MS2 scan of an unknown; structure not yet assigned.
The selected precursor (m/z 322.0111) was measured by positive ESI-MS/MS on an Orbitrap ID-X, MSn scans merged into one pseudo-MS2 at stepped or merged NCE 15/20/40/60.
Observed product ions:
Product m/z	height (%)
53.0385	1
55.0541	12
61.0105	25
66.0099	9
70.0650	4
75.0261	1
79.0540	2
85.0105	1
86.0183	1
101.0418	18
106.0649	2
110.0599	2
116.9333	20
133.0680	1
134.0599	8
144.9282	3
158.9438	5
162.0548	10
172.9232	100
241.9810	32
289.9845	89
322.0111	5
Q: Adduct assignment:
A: [M+H]+
Q: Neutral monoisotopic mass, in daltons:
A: 321.0034
Q: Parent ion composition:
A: C11H17BrNO3S+
Q: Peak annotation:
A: 289.9845 C10H13BrNO2S+; 241.9810 C9H9BrNO2+; 172.9232 C5H2BrO2+; 116.9333 C3H2Br+; 61.0105 C2H5S+
Q: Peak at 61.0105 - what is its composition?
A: C2H5S+
Q: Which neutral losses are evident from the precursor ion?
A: CH4O (methanol) to 289.9845
Q: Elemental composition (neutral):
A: C11H16BrNO3S
Q: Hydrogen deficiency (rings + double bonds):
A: 4
Q: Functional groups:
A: amide; methoxy; thioether; furan; aryl bromide
Q: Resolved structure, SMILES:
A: COC(CCSC)CNC(=O)c1ccc(Br)o1
